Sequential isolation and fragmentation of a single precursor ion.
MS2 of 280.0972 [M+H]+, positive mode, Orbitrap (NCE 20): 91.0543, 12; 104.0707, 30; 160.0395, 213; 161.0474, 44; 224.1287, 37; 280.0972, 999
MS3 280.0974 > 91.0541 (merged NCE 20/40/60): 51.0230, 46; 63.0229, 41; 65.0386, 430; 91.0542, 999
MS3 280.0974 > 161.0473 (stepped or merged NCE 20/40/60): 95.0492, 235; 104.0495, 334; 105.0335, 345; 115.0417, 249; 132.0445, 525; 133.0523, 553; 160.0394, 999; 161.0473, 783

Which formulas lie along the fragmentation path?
C17H14NO3+ -(C10H7NO3)-> C7H7+
C17H14NO3+ -(C8H7O)-> C9H7NO2+
1. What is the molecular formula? C17H13NO3
2. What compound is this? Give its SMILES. O=C(COc1cccc2c(=O)[nH]ccc12)c1ccccc1
